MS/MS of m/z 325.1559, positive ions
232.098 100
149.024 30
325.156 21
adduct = [M+H]+
formula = C19H20N2O3
groups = carboxylic acid; amide; aniline nitrogen; benzene ring; piperidine
smiles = O=C(O)c1cccc(C(=O)N2CCCC(Nc3ccccc3)C2)c1
instrument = Bruker timsTOF Pro 2
collision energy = 20 eV
ccs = 180.6
